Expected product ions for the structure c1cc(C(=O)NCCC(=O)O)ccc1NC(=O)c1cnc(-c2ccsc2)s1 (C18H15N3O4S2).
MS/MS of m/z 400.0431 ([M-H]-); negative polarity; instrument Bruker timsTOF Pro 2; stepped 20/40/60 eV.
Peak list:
#,mz,RelativeIntensity
1,161.036,452
2,165.979,177
3,233.058,999
4,328.023,57
5,400.045,942
Ion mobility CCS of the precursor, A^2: 187.7
